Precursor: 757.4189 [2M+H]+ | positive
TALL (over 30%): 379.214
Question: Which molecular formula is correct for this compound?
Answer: C22H26N4O2
Question: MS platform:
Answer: Bruker timsTOF Pro 2
Question: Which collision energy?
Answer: 20 eV
Question: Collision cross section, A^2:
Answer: 268.6
